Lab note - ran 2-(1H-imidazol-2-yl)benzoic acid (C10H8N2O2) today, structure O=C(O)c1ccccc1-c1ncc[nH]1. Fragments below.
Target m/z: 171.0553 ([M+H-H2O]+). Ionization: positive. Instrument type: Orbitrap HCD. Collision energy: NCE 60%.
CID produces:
<MZ>171.055 143.060 142.052 130.029 120.044 116.049 102.034 92.049 89.038 75.023 65.038 51.023 40.018</MZ>
<intensity>22 59 48 8 35 100 39 33 52 19 20 9 11</intensity>
<annotation>"C10H7N2O+" "C9H7N2+" "C9H6N2+" "" "" "" "" "" "C7H5+" "C6H3+" "" "" ""</annotation>
